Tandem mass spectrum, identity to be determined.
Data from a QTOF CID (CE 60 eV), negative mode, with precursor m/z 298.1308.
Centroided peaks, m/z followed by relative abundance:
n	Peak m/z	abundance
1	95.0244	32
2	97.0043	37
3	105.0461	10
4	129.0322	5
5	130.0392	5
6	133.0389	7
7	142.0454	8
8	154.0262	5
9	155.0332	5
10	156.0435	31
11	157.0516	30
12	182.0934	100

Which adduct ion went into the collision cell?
[M-H]-
Formula:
C15H17N5O2
SMILES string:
CC1CN(C)CC(c2nc(-c3nccc4[nH]ccc34)no2)O1
